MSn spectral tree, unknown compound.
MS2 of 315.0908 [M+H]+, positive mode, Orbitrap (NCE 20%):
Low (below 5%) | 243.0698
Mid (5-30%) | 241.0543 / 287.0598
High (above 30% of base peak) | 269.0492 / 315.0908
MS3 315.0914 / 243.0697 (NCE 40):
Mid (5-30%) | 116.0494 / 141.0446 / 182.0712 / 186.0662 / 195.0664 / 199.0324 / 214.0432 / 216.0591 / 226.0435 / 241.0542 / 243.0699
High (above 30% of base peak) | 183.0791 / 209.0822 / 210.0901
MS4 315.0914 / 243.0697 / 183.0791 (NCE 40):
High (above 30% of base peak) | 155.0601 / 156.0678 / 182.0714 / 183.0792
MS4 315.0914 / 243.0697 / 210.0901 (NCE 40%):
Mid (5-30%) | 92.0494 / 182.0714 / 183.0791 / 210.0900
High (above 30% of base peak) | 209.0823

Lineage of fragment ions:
C15H15N4O2S+, minus C3H4O2 gives C12H11N4S+, minus HS gives C12H10N4+
{"formula": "C15H14N4O2S", "smiles": "CCOC(=O)CSc1ncnc2c1cnn2-c1ccccc1"}
